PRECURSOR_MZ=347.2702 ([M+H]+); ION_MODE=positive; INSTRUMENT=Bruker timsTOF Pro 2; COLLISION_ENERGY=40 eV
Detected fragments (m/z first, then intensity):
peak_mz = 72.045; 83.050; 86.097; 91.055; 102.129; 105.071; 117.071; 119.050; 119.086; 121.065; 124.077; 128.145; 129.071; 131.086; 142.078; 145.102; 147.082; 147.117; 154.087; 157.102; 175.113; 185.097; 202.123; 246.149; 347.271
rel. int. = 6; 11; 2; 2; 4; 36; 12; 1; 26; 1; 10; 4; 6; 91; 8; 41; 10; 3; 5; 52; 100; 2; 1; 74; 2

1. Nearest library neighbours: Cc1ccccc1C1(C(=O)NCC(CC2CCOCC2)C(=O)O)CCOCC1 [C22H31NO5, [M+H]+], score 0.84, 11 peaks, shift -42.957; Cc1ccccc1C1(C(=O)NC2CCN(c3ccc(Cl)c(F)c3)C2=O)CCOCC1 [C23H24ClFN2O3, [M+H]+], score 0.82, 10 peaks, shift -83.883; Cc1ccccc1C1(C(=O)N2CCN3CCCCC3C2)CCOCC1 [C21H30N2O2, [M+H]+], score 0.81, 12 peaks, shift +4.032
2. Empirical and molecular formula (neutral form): C21H34N2O2
3. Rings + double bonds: 6
4. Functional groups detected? amide; tertiary amine; benzene ring
5. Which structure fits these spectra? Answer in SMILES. Cc1ccccc1C1(C(=O)NCCN(C(C)C)C(C)C)CCOCC1
